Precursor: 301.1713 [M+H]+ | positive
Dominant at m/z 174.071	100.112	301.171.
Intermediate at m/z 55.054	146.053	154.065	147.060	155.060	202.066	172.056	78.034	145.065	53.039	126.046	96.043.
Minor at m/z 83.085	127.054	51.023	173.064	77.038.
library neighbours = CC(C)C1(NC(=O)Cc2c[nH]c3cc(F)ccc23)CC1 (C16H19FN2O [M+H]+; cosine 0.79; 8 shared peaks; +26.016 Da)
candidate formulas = C18H21FN2O (+0.8 ppm), C9H24N4O7 (-1.6 ppm), C15H22F2N2O2 (-3.0 ppm), C21H20N2 (+4.6 ppm); 9 CHNOPSFCl formulas within 5 ppm
formula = C18H21FN2O
rdbe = 9
groups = amide, benzene ring, piperidine, aryl fluoride
smiles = CC1CCCN(C(=O)Cc2cccn2-c2ccc(F)cc2)C1
name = 2-[1-(4-FLUOROPHENYL)-1H-PYRROL-2-YL]-1-(3-METHYLPIPERIDIN-1-YL)ETHAN-1-ONE
instrument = Orbitrap ID-X, MSn scans merged into one pseudo-MS2
collision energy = stepped or merged NCE 20/30/40/60
